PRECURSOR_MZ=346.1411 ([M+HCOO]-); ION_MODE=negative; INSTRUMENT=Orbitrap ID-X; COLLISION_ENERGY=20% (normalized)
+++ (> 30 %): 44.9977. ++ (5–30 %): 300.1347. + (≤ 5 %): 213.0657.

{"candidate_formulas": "C16H19N3O3 (+0.8 ppm), C9H19N9OS (-1.4 ppm), C14H21F2N3S (+1.6 ppm), C11H20ClN7O (+3.7 ppm); 15 CHNOPSFCl formulas within 5 ppm", "formula": "C16H19N3O3", "fragments": "300.1347 C16H18N3O3-", "smiles": "COc1cc(CNC(=O)N2CCOCC2)c2ccccc2n1"}
